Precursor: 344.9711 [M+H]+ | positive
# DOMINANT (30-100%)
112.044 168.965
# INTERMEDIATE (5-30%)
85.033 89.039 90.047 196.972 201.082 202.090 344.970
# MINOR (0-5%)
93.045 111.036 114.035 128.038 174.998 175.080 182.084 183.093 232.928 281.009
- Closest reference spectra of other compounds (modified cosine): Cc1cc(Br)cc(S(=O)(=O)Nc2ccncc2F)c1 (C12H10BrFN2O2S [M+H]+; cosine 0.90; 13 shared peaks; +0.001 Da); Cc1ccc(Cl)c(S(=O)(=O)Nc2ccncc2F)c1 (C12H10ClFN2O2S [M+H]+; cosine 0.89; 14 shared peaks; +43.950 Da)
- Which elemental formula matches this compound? C12H10BrFN2O2S
- Equivalents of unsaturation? 8
- State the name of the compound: 2-bromo-N-(3-fluoropyridin-4-yl)-5-methylbenzene-1-sulfonamide
- Tentative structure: Cc1ccc(Br)c(S(=O)(=O)Nc2ccncc2F)c1
- Instrument: Bruker timsTOF Pro 2
- Energy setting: 40 eV
- Collision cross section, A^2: 165.8
